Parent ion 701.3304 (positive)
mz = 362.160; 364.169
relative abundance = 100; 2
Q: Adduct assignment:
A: [2M+Na]+
Q: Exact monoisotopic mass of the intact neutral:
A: 339.1695
Q: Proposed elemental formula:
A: C18H21N5O2
Q: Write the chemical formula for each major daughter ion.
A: 362.160 C18H21N5NaO2+
Q: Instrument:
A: Bruker timsTOF Pro 2
Q: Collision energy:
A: stepped 20/40/60 eV
Q: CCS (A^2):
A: 261.6
